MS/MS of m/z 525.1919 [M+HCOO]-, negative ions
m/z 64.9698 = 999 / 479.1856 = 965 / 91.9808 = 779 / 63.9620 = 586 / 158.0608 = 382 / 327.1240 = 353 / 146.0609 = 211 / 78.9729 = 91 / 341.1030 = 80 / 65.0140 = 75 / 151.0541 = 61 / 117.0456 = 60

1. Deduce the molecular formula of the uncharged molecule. C24H28N6O3S
2. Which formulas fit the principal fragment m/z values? 479.1856 C24H27N6O3S-; 151.0541 C4H11N2O2S-; 146.0609 C9H8NO-; 91.9808 CH2NO2S-; 78.9729 HNO2S-; 65.0140 C3HN2-; 64.9698 HO2S-; 63.9620 O2S-
3. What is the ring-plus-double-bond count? 14
4. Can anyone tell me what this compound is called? Sulfatinib
5. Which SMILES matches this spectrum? Cc1cc2cc(Oc3ccnc(Nc4cccc(CS(=O)(=O)NCCN(C)C)c4)n3)ccc2[nH]1
6. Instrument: Orbitrap ID-X, MSn scans merged into one pseudo-MS2
7. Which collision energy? stepped or merged NCE 15/20/40/60
